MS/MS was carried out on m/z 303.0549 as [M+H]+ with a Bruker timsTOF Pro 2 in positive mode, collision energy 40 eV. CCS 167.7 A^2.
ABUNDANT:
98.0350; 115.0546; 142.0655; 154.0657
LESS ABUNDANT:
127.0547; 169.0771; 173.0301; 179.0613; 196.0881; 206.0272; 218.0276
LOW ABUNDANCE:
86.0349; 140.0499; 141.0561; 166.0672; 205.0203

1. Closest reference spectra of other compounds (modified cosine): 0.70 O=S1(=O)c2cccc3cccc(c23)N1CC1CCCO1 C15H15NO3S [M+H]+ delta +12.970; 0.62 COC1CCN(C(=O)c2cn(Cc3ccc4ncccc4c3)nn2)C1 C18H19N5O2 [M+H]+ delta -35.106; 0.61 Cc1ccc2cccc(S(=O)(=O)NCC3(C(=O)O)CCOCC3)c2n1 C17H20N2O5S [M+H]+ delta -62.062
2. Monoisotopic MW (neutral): 302.0474
3. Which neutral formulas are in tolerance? C13H10N4O3S (+0.9 ppm), C9H18O7S2 (-5.9 ppm), C20H11ClO (-7.3 ppm), C12H13Cl2FN4 (-8.3 ppm); 65 CHNOPSFCl formulas within 10 ppm
4. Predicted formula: C13H10N4O3S
5. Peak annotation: 218.0276 C11H8NO2S+; 206.0272 C10H8NO2S+; 173.0301 C10H7NS+; 154.0657 C11H8N+; 142.0655 C10H8N+; 140.0499 C10H6N+; 127.0547 C10H7+; 98.0350 C3H4N3O+
6. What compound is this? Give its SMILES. O=c1nc(CN2c3cccc4cccc(c34)S2(=O)=O)[nH][nH]1
